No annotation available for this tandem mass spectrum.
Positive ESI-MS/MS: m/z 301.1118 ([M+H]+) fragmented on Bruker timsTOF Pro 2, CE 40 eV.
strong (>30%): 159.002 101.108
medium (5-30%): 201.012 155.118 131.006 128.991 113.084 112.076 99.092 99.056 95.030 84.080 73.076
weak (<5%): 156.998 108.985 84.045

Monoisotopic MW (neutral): 300.1041. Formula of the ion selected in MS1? C14H19ClFN2O2+. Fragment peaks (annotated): 201.012 C9H7ClFO2+; 159.002 C7H5ClFO+; 131.006 C6H5ClF+; 128.991 C6H3ClF+; 113.084 C6H11NO+; 112.076 C6H10NO+; 101.108 C5H13N2+; 95.030 C6H4F+. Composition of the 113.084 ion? C6H11NO+. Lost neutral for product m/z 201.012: C5H12N2. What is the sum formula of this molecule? C14H18ClFN2O2. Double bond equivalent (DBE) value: 6. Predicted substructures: amide, secondary amine, benzene ring, aryl fluoride, aryl chloride. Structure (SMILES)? C1CN(C(=O)CCOc2ccc(F)cc2Cl)CCCN1.
